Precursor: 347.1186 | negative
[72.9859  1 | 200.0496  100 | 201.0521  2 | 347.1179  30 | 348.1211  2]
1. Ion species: [M-H]-
2. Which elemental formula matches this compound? C16H20N4O3S
3. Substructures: ester, methoxy, urea, benzene ring
4. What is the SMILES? COC(=O)CCCc1nnc(NC(=O)NCc2ccc(C)cc2)s1
5. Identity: methyl 4-[5-({[(4-methylphenyl)methyl]carbamoyl}amino)-1,3,4-thiadiazol-2-yl]butanoate
6. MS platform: Bruker timsTOF Pro 2
7. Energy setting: 20 eV
8. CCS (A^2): 206.7
